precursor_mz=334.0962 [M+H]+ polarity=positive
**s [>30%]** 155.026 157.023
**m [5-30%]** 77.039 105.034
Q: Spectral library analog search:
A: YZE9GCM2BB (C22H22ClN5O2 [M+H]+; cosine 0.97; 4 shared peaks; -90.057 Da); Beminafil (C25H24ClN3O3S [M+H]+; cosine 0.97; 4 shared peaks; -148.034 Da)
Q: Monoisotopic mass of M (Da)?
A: 333.0880
Q: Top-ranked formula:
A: C16H16ClN3O3
Q: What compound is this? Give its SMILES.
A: COc1ccc(CNC(=O)c2cc(=O)[nH]c(C3CC3)n2)cc1Cl
Q: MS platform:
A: Bruker timsTOF Pro 2
Q: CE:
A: 20/40/60 eV combined
Q: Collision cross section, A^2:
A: 188.2
